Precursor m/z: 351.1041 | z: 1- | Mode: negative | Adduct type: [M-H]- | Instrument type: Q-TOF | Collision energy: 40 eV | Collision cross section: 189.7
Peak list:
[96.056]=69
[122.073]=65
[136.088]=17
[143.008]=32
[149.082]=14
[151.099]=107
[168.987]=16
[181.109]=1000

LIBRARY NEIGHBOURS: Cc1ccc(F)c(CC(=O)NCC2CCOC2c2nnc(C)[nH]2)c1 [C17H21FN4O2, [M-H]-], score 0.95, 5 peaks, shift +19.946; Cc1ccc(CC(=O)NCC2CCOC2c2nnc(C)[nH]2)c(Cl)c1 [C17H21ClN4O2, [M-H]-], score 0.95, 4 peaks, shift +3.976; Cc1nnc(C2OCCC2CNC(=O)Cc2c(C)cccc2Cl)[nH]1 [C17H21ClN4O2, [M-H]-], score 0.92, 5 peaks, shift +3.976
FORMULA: C16H18ClFN4O2
SMILES: c1(CC(=O)NCC2CCOC2c2nnc(C)[nH]2)ccc(F)cc1Cl
